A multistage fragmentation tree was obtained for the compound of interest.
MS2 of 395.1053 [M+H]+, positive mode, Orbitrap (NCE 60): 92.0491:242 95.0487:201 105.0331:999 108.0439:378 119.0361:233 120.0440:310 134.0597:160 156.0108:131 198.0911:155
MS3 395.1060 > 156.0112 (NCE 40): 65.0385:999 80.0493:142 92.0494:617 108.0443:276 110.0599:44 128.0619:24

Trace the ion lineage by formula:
C21H19N2O4S+ -(C15H13NO2)-> C6H6NO2S+
Which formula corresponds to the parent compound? C21H18N2O4S. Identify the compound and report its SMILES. CC(=O)Nc1ccc(S(=O)(=O)Nc2ccc(C(=O)c3ccccc3)cc2)cc1.
